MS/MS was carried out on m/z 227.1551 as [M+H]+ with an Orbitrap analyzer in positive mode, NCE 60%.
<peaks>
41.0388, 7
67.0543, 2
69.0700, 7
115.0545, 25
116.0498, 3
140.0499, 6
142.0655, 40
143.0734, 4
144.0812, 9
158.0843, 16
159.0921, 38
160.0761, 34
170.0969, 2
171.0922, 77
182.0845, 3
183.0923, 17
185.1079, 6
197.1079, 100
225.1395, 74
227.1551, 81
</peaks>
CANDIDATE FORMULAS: C12H19FN2O (-1.4 ppm), C15H18N2 (+3.6 ppm), C14H23Cl (-4.4 ppm)
FORMULA: C15H18N2
FRAGMENTS: 197.1079 C13H13N2+, 183.0923 C12H11N2+, 171.0922 C11H11N2+, 159.0921 C10H11N2+, 142.0655 C10H8N+
NEUTRAL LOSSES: C5H11N (piperidine) to 142.0655
GROUPS: benzene ring; pyridine; piperidine
SMILES: Cc1cc(N2CCCCC2)nc2ccccc12
